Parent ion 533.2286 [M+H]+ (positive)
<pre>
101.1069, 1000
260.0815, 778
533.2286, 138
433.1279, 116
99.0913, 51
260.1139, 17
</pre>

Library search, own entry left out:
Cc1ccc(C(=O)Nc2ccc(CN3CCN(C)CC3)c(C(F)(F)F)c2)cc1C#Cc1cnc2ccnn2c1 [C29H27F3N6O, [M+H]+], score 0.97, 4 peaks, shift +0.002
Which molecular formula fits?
C29H27F3N6O
Annotate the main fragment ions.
433.1279 C24H16F3N4O+; 260.0815 C16H10N3O+; 101.1069 C5H13N2+; 99.0913 C5H11N2+
Structure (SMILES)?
N1(C)CCN(Cc2ccc(NC(=O)c3ccc(C)c(C#Cc4cnc5cccnn45)c3)cc2C(F)(F)F)CC1
Annotated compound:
Ponatinib
Instrument:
Orbitrap ID-X
Energy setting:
NCE 20
